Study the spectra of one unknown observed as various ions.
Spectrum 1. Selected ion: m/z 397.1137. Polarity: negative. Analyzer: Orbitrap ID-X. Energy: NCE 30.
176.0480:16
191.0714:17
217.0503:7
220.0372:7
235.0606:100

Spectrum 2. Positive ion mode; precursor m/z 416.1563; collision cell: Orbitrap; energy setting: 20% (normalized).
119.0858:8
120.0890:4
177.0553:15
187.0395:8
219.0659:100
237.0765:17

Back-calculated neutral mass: 398.1210 from 397.1137 as [M-H]-; 398.1225 from 416.1563 as [M+NH4]+.
- Molecular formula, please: C18H22O10
- Fragment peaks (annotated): from the [M+NH4]+ precursor, 237.0765 C12H13O5+, 219.0659 C12H11O4+, 187.0395 C11H7O3+, 177.0553 C10H9O3+, 119.0858 C9H11+
- Into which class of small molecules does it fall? Organooxygen compounds / Carbohydrates and carbohydrate conjugates
- What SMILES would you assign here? COc1c(OC2OC(CO)C(O)C(O)C2O)c(CCC(=O)O)cc2ccoc12
- Best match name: Cnidioside B
